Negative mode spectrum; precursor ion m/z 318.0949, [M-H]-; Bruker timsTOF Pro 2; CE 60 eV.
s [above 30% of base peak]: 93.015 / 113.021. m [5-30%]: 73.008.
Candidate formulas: C17H15F2NO3 (+0.6 ppm), C14H20Cl2FN3 (+1.1 ppm), C12H24ClF2NS2 (+4.7 ppm), C11H20ClF2NO5 (+7.4 ppm), C7H19ClFN7O2S (+8.9 ppm); 57 CHNOPSFCl formulas within 10 ppm. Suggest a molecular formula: C17H15F2NO3. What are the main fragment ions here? 113.021 C6H3F2-, 93.015 C6H2F-, 73.008 C6H-. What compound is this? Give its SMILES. c1c(F)cc(C(=O)NCC(C)(C(=O)O)c2ccccc2)cc1F. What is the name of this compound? 3-[(3,5-difluorophenyl)formamido]-2-methyl-2-phenylpropanoic acid.
